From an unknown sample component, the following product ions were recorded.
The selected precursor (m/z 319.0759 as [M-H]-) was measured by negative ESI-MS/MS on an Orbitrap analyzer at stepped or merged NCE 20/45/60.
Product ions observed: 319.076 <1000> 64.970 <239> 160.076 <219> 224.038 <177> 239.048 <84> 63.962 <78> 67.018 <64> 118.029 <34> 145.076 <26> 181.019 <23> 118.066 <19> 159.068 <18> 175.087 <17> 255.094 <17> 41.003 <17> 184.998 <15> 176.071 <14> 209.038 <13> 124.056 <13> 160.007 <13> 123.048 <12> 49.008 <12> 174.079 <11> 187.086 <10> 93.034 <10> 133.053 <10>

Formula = C15H16N2O4S
Smiles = CC(=O)N1CCc2cc(S(=O)(=O)NCc3ccco3)ccc21
Name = 1-acetyl-N-(2-furylmethyl)-5-indolinesulfonamide
